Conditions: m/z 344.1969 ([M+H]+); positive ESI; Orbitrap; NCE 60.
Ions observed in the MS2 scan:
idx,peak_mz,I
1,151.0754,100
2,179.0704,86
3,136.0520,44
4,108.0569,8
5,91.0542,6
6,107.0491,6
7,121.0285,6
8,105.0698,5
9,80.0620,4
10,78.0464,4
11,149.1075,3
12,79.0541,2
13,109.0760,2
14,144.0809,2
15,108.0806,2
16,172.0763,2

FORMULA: C19H25N3O3
SMILES: COc1cc(C)c(C(=O)N2CCCC2c2c(C)n[nH]c2C)cc1OC
